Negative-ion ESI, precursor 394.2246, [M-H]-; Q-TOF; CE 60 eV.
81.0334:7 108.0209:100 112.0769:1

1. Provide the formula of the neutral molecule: C22H29N5O2
2. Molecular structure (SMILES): O=C(Nc1cnn(Cc2ccccn2)c1)C1CCC(NC(=O)C2CCCC2)CC1
